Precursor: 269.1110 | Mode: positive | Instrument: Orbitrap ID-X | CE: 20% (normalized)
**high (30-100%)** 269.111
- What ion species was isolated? [M+H-H2O]+
- State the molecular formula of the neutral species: C16H18N2OS
